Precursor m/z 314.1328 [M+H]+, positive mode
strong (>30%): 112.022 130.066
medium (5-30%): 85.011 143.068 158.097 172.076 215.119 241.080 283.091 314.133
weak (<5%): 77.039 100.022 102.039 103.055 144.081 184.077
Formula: C17H19N3OS
Neutral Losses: CH5N (methylamine) to 283.091
Diagnostic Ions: 130.066 = indolylmethyl (quinolinium), 77.039 = phenyl
Rdbe: 10
Smiles: Cc1ncsc1CN(C)C(=O)CCc1c[nH]c2ccccc12
Instrument: Bruker timsTOF Pro 2
Collision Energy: stepped 20/40/60 eV
Ccs: 162.5
